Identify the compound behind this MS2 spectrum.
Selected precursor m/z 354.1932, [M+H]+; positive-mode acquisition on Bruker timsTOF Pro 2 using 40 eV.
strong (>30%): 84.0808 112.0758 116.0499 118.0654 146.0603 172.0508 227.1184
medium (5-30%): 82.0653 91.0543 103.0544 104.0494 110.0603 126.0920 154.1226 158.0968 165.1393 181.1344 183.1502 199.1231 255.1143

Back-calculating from [M+H]+, 354.1932 - 1.0073 yields a neutral mass of 353.1859 Da.
Candidates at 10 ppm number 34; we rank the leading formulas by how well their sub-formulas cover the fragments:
C19H23N5O2 +2.1 ppm, 100%
C16H24FN5O3 -1.1 ppm, 87%
C17H28N3O3P -2.6 ppm, 87%
C16H27N5O2S -7.4 ppm, 85%
C18H28ClN3O2 -3.1 ppm, 84%
Formula C19H23N5O2 matches the most product ion signal (+2.1 ppm, 11 rings plus double bonds).
Taking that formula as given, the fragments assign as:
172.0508 C9H6N3O+, loss of C10H18N2O
165.1393 C10H17N2+, loss of C9H7N3O2
118.0654 C8H8N+, loss of C11H16N4O2
112.0758 C6H10NO+, loss of C13H14N4O
84.0808 C5H10N+, loss of C14H14N4O2; tetrahydropyridinium (piperidine type)
Explained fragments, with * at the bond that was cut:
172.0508 *C(=O)c1nn[nH]c1-c1ccccc1
84.0808 *C1CCCN(*)C1
Pretty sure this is O=C(NCC1CC1)C1CCCN(C(=O)c2nn[nH]c2-c2ccccc2)C1 - formula checks out as C19H23N5O2.
